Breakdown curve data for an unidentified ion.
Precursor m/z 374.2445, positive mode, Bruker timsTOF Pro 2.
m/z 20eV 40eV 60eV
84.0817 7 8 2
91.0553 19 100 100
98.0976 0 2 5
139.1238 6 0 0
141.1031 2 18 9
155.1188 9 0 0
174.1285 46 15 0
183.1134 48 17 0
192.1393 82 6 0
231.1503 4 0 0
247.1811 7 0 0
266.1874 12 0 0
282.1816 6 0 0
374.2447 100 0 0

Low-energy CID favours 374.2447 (C21H32N3O3+), whereas high-energy CID favours 91.0553 (C7H7+).
Adduct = [M+H]+
Fragments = 266.1874 C14H24N3O2+, 192.1393 C12H18NO+, 183.1134 C9H15N2O2+, 174.1285 C12H16N+, 141.1031 C7H13N2O+, 91.0553 C7H7+
Formula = C21H31N3O3
Smiles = CC(=O)N1CCC(CNC(=O)N2CCC(OCc3ccccc3)CC2)CC1
